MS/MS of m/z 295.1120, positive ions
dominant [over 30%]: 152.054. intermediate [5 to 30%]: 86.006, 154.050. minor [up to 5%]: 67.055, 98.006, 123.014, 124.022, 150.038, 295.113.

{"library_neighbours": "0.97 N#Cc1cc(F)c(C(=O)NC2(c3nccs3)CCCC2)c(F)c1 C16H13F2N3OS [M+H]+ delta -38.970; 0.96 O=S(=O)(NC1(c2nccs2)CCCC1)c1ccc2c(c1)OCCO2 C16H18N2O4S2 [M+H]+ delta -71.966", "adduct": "[M+H]+", "candidate_formulas": "C14H16ClFN4 (-0.1 ppm), C14H18N2O3S (+3.1 ppm), C11H17ClF2N4O (-4.0 ppm), C12H15FN6S (-5.3 ppm); 38 CHNOPSFCl formulas within 10 ppm", "formula": "C14H18N2O3S", "rdbe": "7", "name": "methyl 2-{[1-(1,3-thiazol-2-yl)cyclopentyl]carbamoyl}cyclopropane-1-carboxylate", "smiles": "C1CCC(NC(=O)C2CC2C(=O)OC)(c2nccs2)C1", "instrument": "Bruker timsTOF Pro 2", "collision_energy": "20/40/60 eV combined", "ccs": "169.9"}
